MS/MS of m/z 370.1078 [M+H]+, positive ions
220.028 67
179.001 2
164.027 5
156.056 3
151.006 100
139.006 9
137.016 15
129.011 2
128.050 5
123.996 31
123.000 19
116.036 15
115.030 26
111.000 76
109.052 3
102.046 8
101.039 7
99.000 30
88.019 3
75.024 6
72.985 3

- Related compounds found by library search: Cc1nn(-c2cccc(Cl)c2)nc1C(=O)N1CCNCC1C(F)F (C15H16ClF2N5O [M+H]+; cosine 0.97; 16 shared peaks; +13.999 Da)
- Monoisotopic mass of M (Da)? 369.0993
- Formulas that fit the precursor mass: C15H17ClFN5O3 (+0.3 ppm), C17H21Cl2N3O2 (-1.5 ppm), C15H19N3O6S (+2.9 ppm), C18H16ClN5O2 (+3.4 ppm); 117 CHNOPSFCl formulas within 10 ppm
- Top-ranked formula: C18H16ClN5O2
- Major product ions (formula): 220.028 C10H7ClN3O+; 116.036 C7H4N2+; 115.030 C7H3N2+; 111.000 C6H4Cl+; 75.024 C6H3+
- Annotated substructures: amide; benzene ring; pyridine; aryl chloride
- What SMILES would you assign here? Cc1cnc2c(c1)N(C(=O)c1nn(-c3cccc(Cl)c3)nc1C)CCO2
- MS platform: Bruker timsTOF Pro 2
- Which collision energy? 60 eV
